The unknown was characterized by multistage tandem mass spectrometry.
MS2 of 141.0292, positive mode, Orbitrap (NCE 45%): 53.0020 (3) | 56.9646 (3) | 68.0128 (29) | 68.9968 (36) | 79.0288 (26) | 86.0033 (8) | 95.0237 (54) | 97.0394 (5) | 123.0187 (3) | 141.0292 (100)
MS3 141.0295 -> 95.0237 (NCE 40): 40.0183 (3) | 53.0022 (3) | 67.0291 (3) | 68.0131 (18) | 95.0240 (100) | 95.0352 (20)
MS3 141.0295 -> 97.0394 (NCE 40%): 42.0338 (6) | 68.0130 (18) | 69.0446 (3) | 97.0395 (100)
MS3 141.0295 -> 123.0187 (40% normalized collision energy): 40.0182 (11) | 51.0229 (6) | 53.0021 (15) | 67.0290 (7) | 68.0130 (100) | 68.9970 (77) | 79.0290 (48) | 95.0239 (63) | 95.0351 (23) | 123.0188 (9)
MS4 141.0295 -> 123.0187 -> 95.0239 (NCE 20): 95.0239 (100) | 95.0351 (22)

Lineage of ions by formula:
C5H5N2O3+ -(CH2O2)-> C4H3N2O+
C5H5N2O3+ -(CO2)-> C4H5N2O+
C5H5N2O3+ -(H2O)-> C5H3N2O2+ -(CO)-> C4H3N2O+
adduct	[M+H]+
formula	C5H4N2O3
smiles	O=C(O)c1c[nH]ncc1=O
